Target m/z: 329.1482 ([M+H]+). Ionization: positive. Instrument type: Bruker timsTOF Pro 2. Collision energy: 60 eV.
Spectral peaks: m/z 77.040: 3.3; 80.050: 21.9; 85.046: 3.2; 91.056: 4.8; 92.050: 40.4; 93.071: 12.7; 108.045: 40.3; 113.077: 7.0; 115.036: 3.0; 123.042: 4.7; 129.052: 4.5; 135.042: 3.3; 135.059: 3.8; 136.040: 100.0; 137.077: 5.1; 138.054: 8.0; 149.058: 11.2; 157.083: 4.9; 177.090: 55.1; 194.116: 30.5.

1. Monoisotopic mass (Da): 328.1399
2. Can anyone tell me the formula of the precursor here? C16H20F3N2O2+
3. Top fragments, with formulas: 194.116 C9H15F3N+, 177.090 C9H12F3+, 149.058 C7H8F3+, 136.040 C7H6NO2+, 135.042 C6H6F3+, 123.042 C5H6F3+, 108.045 C6H6NO+, 85.046 C5H6F+
4. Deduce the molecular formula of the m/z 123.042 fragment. C5H6F3+
5. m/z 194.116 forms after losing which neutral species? C7H5NO2
6. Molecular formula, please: C16H19F3N2O2
7. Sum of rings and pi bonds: 7
8. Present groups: amide; pyridine; piperidine; pyrrolidine; trifluoromethyl
9. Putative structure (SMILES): Cc1cncc(C(=O)N2C3CCC2CC(CC(F)(F)F)C3)c1O
10. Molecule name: 3-methyl-5-[3-(2,2,2-trifluoroethyl)-8-azabicyclo[3.2.1]octane-8-carbonyl]pyridin-4-ol
